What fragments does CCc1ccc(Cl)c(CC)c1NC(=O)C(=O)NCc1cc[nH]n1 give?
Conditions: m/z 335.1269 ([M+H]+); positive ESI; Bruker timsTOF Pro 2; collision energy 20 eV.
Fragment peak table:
large (above 30% of base peak): [81.0461 [C4H5N2+],335.1279 [C16H20ClN4O2+]]
medium (5-30%): [124.0515,184.0896 [C10H15ClN+],290.1062]
small (below 5%): [98.0720 [C4H8N3+],152.0465,210.0688 [C11H13ClNO+],253.0751 [C12H14ClN2O2+],255.0903 [C12H16ClN2O2+]]
Ion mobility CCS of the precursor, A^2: 188.7
